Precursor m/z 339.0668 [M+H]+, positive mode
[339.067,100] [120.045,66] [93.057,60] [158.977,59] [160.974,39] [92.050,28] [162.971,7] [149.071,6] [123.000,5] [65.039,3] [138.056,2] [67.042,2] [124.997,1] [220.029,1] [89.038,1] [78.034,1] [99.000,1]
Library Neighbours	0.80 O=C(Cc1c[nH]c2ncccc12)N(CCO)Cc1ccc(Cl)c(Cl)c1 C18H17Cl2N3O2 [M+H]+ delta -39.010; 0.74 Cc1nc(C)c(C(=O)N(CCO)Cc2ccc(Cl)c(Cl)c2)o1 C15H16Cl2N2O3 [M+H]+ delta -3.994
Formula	C16H16Cl2N2O2
Fragments	158.977 C7H5Cl2+, 120.045 C7H6NO+, 93.057 C6H7N+
Groups	amide, alcohol, benzene ring, pyridine, aryl chloride
Smiles	O=C(Cc1cccnc1)N(CCO)Cc1ccc(Cl)c(Cl)c1
Instrument	Bruker timsTOF Pro 2
Collision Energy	stepped 20/40/60 eV
Ccs	177.2
